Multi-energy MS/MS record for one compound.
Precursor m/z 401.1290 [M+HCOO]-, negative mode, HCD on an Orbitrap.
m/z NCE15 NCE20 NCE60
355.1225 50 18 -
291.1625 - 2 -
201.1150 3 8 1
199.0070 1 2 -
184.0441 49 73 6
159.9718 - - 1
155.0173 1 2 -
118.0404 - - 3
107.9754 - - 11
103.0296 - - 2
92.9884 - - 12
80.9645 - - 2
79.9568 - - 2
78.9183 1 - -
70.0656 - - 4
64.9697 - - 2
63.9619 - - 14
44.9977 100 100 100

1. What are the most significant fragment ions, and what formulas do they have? 355.1225 C18H19N4O2S-, 184.0441 C8H10NO2S-, 92.9884 CH3NO2S-, 63.9619 O2S-
2. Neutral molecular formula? C18H20N4O2S
3. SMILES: CN(C1CCN(c2ccc(C#N)nc2)C1)S(=O)(=O)Cc1ccccc1
